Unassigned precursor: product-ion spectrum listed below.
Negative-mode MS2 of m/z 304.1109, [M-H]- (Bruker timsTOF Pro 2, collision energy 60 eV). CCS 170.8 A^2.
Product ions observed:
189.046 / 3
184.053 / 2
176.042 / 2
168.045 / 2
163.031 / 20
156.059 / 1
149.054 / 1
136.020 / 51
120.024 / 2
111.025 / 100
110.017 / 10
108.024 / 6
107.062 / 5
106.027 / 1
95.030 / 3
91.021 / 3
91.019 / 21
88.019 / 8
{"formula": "C15H16FN3O3", "smiles": "Cc1noc(C2CCCCN2C(=O)c2cc(F)ccc2O)n1"}
